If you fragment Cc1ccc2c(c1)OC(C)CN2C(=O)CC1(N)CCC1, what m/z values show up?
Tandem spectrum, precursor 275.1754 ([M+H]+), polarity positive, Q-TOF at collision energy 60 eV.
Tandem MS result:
70.066	39
77.039	38
91.055	27
94.066	24
107.050	31
134.061	100
146.061	27
147.068	33
Ion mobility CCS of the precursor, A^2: 168.6
